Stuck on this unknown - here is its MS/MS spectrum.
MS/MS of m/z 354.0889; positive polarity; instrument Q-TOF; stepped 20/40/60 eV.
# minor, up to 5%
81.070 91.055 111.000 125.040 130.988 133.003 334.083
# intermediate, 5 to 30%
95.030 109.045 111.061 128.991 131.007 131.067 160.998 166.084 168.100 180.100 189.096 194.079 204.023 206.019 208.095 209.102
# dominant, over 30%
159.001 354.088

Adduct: [M+H]+
Formula: C15H16ClF4NO2
Groups: amide; benzene ring; trifluoromethyl; aryl fluoride; aryl chloride
Smiles: O=C(COc1ccc(F)cc1Cl)NC1CCCCC1C(F)(F)F
